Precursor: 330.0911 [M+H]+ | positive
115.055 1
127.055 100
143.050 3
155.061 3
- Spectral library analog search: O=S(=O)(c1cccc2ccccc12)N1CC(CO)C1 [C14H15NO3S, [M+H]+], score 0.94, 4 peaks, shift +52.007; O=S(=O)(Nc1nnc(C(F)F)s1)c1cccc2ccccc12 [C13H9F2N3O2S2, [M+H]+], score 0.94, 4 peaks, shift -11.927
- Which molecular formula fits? C16H15N3O3S
- Composition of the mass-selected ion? C16H16N3O3S+
- What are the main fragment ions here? 127.055 C10H7+
- Resolved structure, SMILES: O=S(=O)(NCc1nc(C2CC2)no1)c1cccc2ccccc12
- Which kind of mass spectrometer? Bruker timsTOF Pro 2
- Collision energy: 40 eV
- Collision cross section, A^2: 175.3
